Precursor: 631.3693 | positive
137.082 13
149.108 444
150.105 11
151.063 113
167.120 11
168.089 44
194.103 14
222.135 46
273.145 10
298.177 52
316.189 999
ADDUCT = [2M+H]+
FORMULA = C15H21N7O
FRAGMENTS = 316.189 C15H22N7O+, 298.177 C15H20N7+, 222.135 C10H16N5O+, 168.089 C6H10N5O+, 151.063 C6H7N4O+, 149.108 C9H13N2+
GROUPS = amide, pyrazole
SMILES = CC1(C)Cc2[nH]ncc2CN(C(=O)c2nc3n(n2)CCCN3)C1
INSTRUMENT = Bruker timsTOF Pro 2
COLLISION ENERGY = 60 eV
CCS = 232.7
